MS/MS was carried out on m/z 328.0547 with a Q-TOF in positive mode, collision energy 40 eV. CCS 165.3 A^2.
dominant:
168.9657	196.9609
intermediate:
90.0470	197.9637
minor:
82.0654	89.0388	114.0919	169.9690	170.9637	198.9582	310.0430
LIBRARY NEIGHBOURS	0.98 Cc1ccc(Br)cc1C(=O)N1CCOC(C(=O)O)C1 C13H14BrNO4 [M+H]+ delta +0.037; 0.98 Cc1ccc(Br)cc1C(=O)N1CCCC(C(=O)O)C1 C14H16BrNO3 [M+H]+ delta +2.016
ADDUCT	[M+H]+
FORMULA	C14H18BrNO3
SMILES	C1(OC)CC(CO)N(C(=O)c2cc(Br)ccc2C)C1
NAME	[(2S,4S)-1-(5-bromo-2-methylbenzoyl)-4-methoxypyrrolidin-2-yl]methanol
